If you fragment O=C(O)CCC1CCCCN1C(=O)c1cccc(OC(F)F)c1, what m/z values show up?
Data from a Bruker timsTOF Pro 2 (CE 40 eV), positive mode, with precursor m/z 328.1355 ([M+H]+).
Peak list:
171.0263 (999); 161.0418 (29); 143.0312 (232); 140.1079 (43); 115.0364 (24); 95.0299 (92)
CCS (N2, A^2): 170.6
